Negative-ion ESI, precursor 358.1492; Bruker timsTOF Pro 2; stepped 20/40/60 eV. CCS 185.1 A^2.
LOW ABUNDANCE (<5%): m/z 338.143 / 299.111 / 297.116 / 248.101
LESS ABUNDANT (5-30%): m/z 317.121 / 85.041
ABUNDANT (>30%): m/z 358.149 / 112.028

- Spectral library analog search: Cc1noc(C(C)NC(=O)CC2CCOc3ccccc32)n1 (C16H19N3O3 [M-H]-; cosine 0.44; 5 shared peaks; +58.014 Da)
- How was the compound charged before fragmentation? [M-H]-
- Possible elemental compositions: C15H20F3N5O2 (-1.2 ppm), C14H27F2NO5S (-3.7 ppm), C10H23F2N7O3S (+3.8 ppm), C10H20F3N7O4 (+10.0 ppm); 62 CHNOPSFCl formulas within 10 ppm
- Anyone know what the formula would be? C15H20F3N5O2
- Give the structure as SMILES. Cc1noc(C(C)NC(=O)C(C)c2c(C)nn(CC(F)(F)F)c2C)n1
